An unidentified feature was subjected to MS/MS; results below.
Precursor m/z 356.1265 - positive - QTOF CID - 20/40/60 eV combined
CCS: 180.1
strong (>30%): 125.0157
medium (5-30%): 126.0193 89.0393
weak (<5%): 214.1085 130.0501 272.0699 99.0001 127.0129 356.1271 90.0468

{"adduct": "[M+H]+", "fragments": "272.0699 C12H15ClNO4+; 214.1085 C10H16NO4+; 130.0501 C5H8NO3+; 125.0157 C7H6Cl+; 89.0393 C7H5+", "diagnostic_ions": "125.0157 = chlorobenzyl", "formula": "C17H22ClNO5", "rdbe": "7", "groups": "carboxylic acid; amide; benzene ring; aryl chloride", "smiles": "O=C(O)CCN(C(=O)COCc1ccccc1Cl)C1CCOCC1"}
